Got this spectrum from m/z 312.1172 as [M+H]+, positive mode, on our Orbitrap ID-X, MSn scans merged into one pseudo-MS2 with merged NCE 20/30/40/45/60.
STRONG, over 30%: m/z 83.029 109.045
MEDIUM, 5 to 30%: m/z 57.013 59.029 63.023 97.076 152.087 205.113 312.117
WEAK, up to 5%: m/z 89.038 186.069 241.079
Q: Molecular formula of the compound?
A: C14H18FN3O2S
Q: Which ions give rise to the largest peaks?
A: 109.045 C7H6F+, 97.076 C5H9N2+, 89.038 C7H5+
Q: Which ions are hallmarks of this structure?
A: 109.045 = fluorobenzyl
Q: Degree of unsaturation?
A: 7
Q: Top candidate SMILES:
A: Cc1cc(C)n(CCNS(=O)(=O)Cc2cccc(F)c2)n1
